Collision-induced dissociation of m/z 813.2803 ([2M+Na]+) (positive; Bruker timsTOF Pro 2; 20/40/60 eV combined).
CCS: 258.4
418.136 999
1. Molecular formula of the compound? C19H20F3N3O3
